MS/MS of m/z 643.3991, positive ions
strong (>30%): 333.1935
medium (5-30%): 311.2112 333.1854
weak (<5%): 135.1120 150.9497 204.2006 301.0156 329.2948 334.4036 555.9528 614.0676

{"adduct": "[2M+Na]+", "formula": "C20H26N2O", "precursor_ion": "C40H52N4NaO2+", "instrument": "Bruker timsTOF Pro 2", "collision_energy": "60 eV", "ccs": "262.6"}
